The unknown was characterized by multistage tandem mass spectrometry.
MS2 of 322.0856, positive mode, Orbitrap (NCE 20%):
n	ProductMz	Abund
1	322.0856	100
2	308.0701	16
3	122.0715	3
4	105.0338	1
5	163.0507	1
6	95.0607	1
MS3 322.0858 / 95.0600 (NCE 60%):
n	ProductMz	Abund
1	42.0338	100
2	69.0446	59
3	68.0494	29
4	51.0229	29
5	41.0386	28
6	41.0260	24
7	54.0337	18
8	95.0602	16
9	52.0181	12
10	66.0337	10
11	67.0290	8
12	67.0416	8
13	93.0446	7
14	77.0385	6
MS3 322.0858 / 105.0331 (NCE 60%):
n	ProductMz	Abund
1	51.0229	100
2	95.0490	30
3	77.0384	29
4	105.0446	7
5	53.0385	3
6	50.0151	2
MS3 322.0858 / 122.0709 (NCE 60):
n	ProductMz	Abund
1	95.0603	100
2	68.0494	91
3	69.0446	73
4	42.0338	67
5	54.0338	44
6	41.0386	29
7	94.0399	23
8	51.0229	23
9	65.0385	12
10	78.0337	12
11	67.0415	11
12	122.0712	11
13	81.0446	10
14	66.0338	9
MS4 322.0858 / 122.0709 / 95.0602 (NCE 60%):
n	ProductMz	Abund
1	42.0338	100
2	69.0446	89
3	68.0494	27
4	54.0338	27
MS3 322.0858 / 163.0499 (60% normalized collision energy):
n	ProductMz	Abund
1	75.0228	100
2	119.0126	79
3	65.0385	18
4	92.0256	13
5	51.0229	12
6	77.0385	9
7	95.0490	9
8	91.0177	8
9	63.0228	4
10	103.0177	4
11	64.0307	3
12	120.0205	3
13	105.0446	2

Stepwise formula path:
C14H16N3O4S+, minus C9H9NO4S gives C5H7N2+
C14H16N3O4S+, minus C7H11N3O3S gives C7H5O+
C14H16N3O4S+, minus C8H8O4S gives C6H8N3+, minus CHN gives C5H7N2+
adduct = [M+H]+
formula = C14H15N3O4S
smiles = c1cc(C(=O)OC)ccc1S(=O)(=O)N1CCn2nccc2C1
